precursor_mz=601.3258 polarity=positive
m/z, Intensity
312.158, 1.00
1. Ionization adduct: [2M+Na]+
2. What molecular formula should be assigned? C17H23NO3
3. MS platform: Bruker timsTOF Pro 2
4. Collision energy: 40 eV
5. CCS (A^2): 241.9
